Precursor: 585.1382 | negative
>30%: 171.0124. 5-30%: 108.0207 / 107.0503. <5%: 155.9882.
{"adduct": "[2M-H]-", "neutral_mass": "293.0722", "formula": "C14H15NO4S", "fragments": "171.0124 C7H7O3S-; 155.9882 C6H4O3S-; 107.0503 C7H7O-", "smiles": "COc1ccc(S(=O)(=O)Nc2ccc(C)cc2O)cc1", "instrument": "Bruker timsTOF Pro 2", "collision_energy": "60 eV", "ccs": "213.9"}
